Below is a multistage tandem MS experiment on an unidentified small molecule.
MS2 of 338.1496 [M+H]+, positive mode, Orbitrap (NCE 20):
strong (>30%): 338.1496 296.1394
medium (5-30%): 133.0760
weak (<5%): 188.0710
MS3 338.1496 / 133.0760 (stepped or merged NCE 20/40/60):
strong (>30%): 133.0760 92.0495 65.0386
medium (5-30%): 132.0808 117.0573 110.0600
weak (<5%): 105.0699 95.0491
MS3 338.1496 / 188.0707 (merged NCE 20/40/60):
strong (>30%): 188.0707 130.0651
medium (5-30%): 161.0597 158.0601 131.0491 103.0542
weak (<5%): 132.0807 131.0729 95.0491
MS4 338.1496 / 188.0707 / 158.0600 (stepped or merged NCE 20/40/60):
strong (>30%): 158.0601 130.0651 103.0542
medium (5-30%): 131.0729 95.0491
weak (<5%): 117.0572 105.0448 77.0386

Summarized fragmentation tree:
C19H20N3O3+, minus C11H11NO3 gives C8H9N2+
C19H20N3O3+, minus C8H10N2O gives C11H10NO2+, minus CH2O gives C10H8NO+
FORMULA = C19H19N3O3
NAME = Talampanel
SMILES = c1cc(N)ccc1C1=NN(C(C)=O)C(C)Cc2cc3c(cc21)OCO3
